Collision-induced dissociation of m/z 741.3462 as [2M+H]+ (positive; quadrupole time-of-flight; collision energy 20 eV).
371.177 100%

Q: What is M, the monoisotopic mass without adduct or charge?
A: 370.1693
Q: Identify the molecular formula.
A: C21H23FN2O3
Q: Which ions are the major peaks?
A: 371.177 C21H24FN2O3+
Q: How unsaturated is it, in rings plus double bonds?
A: 11
